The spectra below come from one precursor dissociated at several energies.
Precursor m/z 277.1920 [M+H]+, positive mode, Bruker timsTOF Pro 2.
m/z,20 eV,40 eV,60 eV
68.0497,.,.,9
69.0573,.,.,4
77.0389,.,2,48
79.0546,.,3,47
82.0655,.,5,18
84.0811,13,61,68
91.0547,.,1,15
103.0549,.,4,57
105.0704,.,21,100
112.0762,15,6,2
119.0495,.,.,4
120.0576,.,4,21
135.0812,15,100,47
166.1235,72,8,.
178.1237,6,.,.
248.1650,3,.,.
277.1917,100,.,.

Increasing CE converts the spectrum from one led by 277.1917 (C16H25N2O2+) to one led by 105.0704 (C8H9+).
1. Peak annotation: 166.1235 C10H16NO+; 135.0812 C9H11O+; 120.0576 C8H8O+; 112.0762 C6H10NO+; 105.0704 C8H9+; 103.0549 C8H7+; 91.0547 C7H7+; 84.0811 C5H10N+
2. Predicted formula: C16H24N2O2
3. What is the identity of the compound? N-[2-(2-methoxyphenyl)ethyl]-N,3-dimethylpyrrolidine-3-carboxamide
4. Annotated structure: COc1ccccc1CCN(C)C(=O)C1(C)CCNC1
